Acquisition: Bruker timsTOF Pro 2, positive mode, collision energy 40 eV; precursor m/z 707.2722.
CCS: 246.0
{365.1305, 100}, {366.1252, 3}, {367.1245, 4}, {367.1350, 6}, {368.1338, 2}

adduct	[2M+Na]+
formula	C16H23FN2O3S
rdbe	6
